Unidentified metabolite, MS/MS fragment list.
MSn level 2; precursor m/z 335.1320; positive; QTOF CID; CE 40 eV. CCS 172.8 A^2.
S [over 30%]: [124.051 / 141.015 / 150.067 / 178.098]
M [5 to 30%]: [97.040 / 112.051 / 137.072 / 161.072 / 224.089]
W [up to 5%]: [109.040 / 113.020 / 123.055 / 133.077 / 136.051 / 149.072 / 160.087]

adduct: [M+H]+
precursor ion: C16H17F2N4O2+
fragments: 224.089 C12H12F2NO+; 141.015 C7H3F2O+; 124.051 C5H6N3O+; 112.051 C4H6N3O+; 97.040 C4H5N2O+
formula: C16H16F2N4O2
rdbe: 10
groups: amide, benzene ring, piperidine, aryl fluoride
smiles: O=C(NC1CCCN(c2ncc[nH]c2=O)C1)c1cccc(F)c1F
